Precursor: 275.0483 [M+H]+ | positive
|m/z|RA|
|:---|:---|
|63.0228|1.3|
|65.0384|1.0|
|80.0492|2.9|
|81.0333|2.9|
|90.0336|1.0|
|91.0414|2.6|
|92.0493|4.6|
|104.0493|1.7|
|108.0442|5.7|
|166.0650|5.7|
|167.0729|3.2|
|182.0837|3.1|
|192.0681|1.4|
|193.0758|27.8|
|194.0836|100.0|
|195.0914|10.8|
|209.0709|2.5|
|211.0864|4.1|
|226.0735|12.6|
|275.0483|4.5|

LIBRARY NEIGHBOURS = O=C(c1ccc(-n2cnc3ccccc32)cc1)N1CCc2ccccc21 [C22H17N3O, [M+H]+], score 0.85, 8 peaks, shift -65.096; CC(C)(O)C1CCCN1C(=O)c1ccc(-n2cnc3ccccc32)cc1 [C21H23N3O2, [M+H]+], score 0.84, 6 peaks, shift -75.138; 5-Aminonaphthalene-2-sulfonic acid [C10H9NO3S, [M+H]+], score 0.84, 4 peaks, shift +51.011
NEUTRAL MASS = 274.0412
CANDIDATE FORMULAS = C13H10N2O3S (-0.7 ppm), C11H12FO5P (+1.4 ppm), C9H14F3O2PS (+2.2 ppm), C13H7F5O (-2.5 ppm); 25 CHNOPSFCl formulas within 5 ppm
FORMULA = C13H10N2O3S
NEUTRAL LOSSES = O3S (sulfur trioxide) to 195.0914
SMILES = O=S(=O)(O)c1ccc2nc(-c3ccccc3)[nH]c2c1
NAME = Ensulizole
INSTRUMENT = Orbitrap ID-X
COLLISION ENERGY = 60% (normalized)
